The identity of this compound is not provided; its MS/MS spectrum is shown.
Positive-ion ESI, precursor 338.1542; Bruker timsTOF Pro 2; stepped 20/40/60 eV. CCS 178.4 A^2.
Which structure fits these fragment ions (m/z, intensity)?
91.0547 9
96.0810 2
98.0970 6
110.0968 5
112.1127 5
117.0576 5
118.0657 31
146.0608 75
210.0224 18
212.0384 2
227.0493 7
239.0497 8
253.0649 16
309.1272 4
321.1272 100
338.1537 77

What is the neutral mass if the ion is [M+H]+? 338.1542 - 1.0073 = 337.1469 Da.
Of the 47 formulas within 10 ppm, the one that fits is C16H23N3O3S (+2.7 ppm, RDBE 7).
Fragment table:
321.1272 C16H21N2O3S+, loss of ammonia (H3N)
253.0649 C11H13N2O3S+, loss of C5H11N
210.0224 C9H8NO3S+, loss of C7H16N2
146.0608 C9H8NO+, loss of C7H16N2O2S
118.0657 C8H8N+, loss of C8H16N2O3S
Candidate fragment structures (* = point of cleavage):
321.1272 *CC1C(C)CCCN1S(=O)(=O)c1ccc2c(c1)C(=O)NCC2
253.0649 *CCN(*)S(=O)(=O)c1ccc2c(c1)C(=O)NCC2
210.0224 *S(=O)(=O)c1ccc2c(c1)C(=O)NCC2
146.0608 *c1ccc2c(c1)C(=O)NCC2
What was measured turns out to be O=S(=O)(c1ccc2c(c1)C(=O)NCC2)N1CCCC(C)C1CN, i.e. C16H23N3O3S.
